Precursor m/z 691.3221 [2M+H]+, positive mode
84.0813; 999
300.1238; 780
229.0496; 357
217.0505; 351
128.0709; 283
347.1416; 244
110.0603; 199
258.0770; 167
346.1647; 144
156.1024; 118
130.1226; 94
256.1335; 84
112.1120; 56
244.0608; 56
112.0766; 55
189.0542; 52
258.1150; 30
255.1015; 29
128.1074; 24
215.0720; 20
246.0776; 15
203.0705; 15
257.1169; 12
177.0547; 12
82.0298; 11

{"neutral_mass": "345.1576", "formula": "C19H23NO5", "name": "4-[2-(3-ethoxypiperidin-1-yl)-2-oxoethyl]-7-methoxy-2H-chromen-2-one", "smiles": "CCOC1CCCN(C(=O)Cc2cc(=O)oc3cc(OC)ccc23)C1", "instrument": "Bruker timsTOF Pro 2", "collision_energy": "60 eV", "ccs": "252.7"}
